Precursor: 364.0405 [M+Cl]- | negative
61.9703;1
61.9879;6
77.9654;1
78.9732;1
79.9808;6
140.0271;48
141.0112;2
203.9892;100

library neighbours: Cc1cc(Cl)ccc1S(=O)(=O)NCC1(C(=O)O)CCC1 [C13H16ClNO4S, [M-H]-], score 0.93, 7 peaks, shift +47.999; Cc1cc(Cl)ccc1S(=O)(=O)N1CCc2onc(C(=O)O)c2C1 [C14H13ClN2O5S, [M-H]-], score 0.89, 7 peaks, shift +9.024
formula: C12H16ClN5O2S
fragments: 203.9892 C7H7ClNO2S-; 79.9808 H2NO2S-
groups: sulfonamide; benzene ring; aryl chloride
smiles: N(C)(C)c1n[nH]c(CNS(=O)(=O)c2ccc(Cl)c(C)c2)n1
name: 4-chloro-N-{[5-(dimethylamino)-4H-1,2,4-triazol-3-yl]methyl}-3-methylbenzene-1-sulfonamide
instrument: Orbitrap ID-X
collision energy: 60% (normalized)
